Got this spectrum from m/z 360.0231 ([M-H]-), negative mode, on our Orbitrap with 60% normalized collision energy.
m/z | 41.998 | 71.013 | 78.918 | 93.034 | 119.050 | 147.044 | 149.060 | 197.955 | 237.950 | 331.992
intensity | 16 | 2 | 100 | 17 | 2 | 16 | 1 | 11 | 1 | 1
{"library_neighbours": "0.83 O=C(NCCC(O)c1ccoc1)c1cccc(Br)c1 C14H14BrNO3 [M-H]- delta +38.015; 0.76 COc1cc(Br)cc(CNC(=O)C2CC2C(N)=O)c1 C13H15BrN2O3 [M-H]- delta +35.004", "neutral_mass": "361.0314", "formula": "C17H16BrNO3", "fragments": "93.034 C6H5O-; 78.918 Br-; 41.998 CNO-", "smiles": "O=C(NCC1(O)CCOc2ccccc21)c1cccc(Br)c1"}
